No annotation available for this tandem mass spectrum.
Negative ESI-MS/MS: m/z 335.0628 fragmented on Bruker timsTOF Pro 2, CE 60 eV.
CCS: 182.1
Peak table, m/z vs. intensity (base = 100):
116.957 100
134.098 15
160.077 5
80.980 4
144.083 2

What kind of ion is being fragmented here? [M-H]-
Proposed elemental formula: C16H17ClN2O2S
What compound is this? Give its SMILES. c1(Cl)csc(C(=O)NCC(=O)Nc2c(C)cc(C)cc2C)c1
